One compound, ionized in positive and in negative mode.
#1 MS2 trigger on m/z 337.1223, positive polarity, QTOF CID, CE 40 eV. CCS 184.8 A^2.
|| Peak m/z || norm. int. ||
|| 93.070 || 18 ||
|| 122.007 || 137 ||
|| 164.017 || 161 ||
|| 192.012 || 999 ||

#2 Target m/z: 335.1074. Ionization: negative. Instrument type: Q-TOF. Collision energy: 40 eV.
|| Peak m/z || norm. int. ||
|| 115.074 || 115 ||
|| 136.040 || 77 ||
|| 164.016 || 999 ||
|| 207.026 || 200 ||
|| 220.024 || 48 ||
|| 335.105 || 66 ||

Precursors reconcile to 336.1150 from 337.1223 as [M+H]+; 336.1147 from 335.1074 as [M-H]-.
Question: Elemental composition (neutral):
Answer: C16H20N2O4S
Question: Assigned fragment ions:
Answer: from the [M+H]+ precursor, 192.012 C9H6NO2S+, 164.017 C8H6NOS+, 122.007 C6H4NS+
Question: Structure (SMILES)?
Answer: CC(C)CC(CNC(=O)c1ccc2c(c1)NC(=O)CS2)C(=O)O
